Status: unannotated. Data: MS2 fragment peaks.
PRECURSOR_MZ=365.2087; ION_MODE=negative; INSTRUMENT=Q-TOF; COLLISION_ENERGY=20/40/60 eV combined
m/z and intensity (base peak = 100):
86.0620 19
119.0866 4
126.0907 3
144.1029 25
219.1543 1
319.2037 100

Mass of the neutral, [M+HCOO]- basis: 365.2087 - 44.9982 = 320.2105 Da
With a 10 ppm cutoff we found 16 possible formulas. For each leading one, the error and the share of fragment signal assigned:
C11H28N8OS -0.6 ppm, 100%
C18H28N2O3 +1.6 ppm, 97%
C12H29N6O2P +4.8 ppm, 100%
C16H25FN6 -6.2 ppm, 100%
C13H26F2N6O -9.7 ppm, 100%
Product-ion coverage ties C18H28N2O3 with C16H25FN6; formula assigned as C18H28N2O3 (+1.6 ppm, RDBE 6).
Subformula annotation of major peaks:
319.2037 C18H27N2O3-, loss of formic acid from the adduct (CH2O2)
144.1029 C7H14NO2-, loss of C12H15NO3
119.0866 C9H11-, loss of C10H18N2O5
86.0620 C4H8NO-, loss of C15H21NO4
Taken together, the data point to Cc1cccc(C)c1CCNC(=O)N(C)CC1(O)CCOCC1 (C18H28N2O3).
